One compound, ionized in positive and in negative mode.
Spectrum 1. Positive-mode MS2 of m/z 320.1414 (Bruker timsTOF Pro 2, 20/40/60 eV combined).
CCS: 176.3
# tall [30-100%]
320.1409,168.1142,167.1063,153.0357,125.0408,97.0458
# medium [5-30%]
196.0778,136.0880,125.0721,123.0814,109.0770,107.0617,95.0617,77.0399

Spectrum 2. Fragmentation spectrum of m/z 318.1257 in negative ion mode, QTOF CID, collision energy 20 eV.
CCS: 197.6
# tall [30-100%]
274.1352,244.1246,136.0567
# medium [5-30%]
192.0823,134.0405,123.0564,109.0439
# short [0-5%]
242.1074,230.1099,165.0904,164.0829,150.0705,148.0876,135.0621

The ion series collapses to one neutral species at 319.1341 from 320.1414 as [M+H]+, 319.1330 from 318.1257 as [M-H]-.
- Formula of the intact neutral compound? C16H18FN3O3
- Product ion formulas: from the [M-H]- precursor, 274.1352 C15H17FN3O-, 244.1246 C14H15FN3-, 136.0567 C8H7FN-, 134.0405 C8H5FN-, 123.0564 C6H7N2O-
- Canonical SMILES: Cn1cc(C2CN(C(C(=O)O)c3ccc(F)cc3)CCO2)cn1
